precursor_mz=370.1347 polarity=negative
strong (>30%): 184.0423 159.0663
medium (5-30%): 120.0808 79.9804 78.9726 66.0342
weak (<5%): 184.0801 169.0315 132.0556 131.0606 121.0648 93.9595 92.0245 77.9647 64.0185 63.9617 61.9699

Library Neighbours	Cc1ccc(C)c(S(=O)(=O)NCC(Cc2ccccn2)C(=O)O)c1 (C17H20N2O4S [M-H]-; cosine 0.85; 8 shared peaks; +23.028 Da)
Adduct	[M-H]-
Neutral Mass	371.1416
Candidate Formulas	C18H21N5O2S (+1.0 ppm), C15H22FN5O3S (-2.1 ppm), C13H21F4N5OS (+4.5 ppm); 36 CHNOPSFCl formulas within 5 ppm
Formula	C18H21N5O2S
Smiles	Cc1ccc(C)c(S(=O)(=O)NCCNc2ccc(-n3cccc3)nn2)c1
Instrument	Orbitrap ID-X
Collision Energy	60% (normalized)
